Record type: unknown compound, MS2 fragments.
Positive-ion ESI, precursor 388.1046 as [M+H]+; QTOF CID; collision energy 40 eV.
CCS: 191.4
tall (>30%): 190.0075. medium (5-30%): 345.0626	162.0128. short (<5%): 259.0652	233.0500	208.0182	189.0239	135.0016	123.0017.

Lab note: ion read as [M+H]+, so M = 388.1046 - 1.0073 = 387.0973 Da.
formula_candidates=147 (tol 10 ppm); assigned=C18H15F2N5OS; error=+2.0 ppm; rdbe=13
Subformula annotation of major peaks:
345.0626 C16H11F2N4OS+, loss of C2H5N
259.0652 C12H11N4OS+, loss of C6H5F2N
233.0500 C10H9N4OS+, loss of C8H7F2N
190.0075 C8H4N3OS+, loss of C10H12F2N2
Result: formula C18H15F2N5OS, SMILES O=C(c1csc(-c2cnccn2)n1)N1CCN(c2cc(F)ccc2F)CC1
